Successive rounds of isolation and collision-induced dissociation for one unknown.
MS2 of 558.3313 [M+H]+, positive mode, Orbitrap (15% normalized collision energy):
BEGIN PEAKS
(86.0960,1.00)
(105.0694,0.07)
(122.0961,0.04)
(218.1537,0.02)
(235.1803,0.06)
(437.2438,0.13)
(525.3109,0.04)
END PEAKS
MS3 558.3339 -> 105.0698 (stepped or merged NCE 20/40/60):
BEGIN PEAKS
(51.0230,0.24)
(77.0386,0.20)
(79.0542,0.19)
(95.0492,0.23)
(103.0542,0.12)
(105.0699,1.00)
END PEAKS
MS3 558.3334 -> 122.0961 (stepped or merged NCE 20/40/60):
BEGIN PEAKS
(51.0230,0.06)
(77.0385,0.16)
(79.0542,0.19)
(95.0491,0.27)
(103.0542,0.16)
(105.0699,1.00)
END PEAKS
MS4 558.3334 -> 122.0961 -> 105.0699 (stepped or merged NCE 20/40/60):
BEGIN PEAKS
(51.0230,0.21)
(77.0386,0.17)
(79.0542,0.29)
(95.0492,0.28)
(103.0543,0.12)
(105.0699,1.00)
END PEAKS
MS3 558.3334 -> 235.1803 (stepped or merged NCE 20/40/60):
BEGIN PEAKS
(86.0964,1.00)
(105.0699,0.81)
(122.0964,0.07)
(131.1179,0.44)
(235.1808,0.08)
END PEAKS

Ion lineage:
C34H44N3O4+ -(C26H35N3O4)-> C8H9+
C34H44N3O4+ -(C26H32N2O4)-> C8H12N+ -(H3N)-> C8H9+
C34H44N3O4+ -(C20H21NO3)-> C14H23N2O+
Give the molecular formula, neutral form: C34H43N3O4
In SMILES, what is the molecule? Cc1cc(CCCC(CC(=O)NO)C(=O)NC(C(=O)NC(C)c2ccccc2)C(C)(C)C)ccc1-c1ccccc1
